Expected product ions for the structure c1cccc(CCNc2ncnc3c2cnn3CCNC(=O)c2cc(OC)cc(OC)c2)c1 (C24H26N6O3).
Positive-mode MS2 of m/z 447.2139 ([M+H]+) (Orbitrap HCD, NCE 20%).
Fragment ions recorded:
165.0547 7 C9H9O3+
208.0969 9 C11H14NO3+
240.1245 21 C13H14N5+
447.2135 100 C24H27N6O3+
